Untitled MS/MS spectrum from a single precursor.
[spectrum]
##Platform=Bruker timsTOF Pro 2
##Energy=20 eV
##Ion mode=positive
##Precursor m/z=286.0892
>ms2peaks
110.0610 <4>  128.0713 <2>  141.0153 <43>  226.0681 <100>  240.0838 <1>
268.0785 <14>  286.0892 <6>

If [M+H]+ is correct, the neutral compound is 286.0892 - 1.0073 = 285.0819 Da.
Of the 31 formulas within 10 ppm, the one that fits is C13H13F2NO4 (+2.3 ppm, RDBE 7).
MS2 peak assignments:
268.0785 C13H12F2NO3+, loss of water (H2O)
226.0681 C11H10F2NO2+, loss of acetic acid (C2H4O2)
141.0153 C7H3F2O+, loss of C6H11NO3
Substructure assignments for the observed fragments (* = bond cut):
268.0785 *C(=O)CC1CN(C(=O)c2cc(F)ccc2F)CCO1
226.0681 *C1CN(C(=O)c2cc(F)ccc2F)CCO1
141.0153 *C(=O)c1cc(F)ccc1F
The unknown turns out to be 2-[4-(2,5-difluorobenzoyl)morpholin-2-yl]acetic acid; its formula is C13H13F2NO4 and its SMILES is O=C(O)CC1CN(C(=O)c2cc(F)ccc2F)CCO1.
